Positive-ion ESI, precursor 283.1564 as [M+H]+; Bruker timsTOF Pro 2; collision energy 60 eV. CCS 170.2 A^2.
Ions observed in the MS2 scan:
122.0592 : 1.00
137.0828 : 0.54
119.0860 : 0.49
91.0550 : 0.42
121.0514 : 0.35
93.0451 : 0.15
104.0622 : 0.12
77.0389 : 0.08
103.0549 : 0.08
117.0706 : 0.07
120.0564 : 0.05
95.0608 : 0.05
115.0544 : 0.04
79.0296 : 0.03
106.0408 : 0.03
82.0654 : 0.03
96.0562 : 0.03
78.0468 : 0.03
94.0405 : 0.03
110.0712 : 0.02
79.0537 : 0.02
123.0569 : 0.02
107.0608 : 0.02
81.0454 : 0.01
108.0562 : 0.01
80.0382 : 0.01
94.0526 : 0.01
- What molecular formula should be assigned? C16H18N4O
- Resolved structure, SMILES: Cc1ccc(CC(=O)Nc2c(C#N)c(C)nn2C)cc1C
